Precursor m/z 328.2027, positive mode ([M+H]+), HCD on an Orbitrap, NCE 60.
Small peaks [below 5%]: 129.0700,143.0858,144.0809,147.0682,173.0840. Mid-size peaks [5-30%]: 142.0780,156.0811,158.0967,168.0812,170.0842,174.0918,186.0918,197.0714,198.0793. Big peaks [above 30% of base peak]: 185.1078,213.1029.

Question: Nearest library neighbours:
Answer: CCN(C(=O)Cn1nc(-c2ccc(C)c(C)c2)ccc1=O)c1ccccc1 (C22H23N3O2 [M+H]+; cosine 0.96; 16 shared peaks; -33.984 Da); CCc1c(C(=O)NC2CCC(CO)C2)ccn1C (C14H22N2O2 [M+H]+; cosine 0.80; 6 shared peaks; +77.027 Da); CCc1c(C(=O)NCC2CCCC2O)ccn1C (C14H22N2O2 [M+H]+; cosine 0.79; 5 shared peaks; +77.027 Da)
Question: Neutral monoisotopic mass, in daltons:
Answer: 327.1947
Question: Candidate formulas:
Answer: C19H25N3O2 (+2.3 ppm), C18H30ClNO2 (-3.3 ppm), C13H27F2N3O4 (-4.7 ppm); 15 CHNOPSFCl formulas within 5 ppm
Question: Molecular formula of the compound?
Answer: C19H25N3O2
Question: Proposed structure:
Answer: Cc1ccc(-c2ccc(=O)n(CC(=O)NCCC(C)C)n2)cc1C
